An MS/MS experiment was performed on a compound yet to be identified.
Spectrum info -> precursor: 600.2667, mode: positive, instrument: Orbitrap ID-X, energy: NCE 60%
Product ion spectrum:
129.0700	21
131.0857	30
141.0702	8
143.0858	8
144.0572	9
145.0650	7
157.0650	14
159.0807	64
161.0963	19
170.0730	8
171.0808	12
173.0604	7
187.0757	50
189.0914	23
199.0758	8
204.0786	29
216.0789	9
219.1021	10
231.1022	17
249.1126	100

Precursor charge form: [M+NH4]+. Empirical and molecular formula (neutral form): C28H38O13. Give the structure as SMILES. COc1cc(C2c3c(cc(OC)c(O)c3OC)CC(COC3OC(CO)C(O)C(O)C3O)C2CO)cc(OC)c1O.
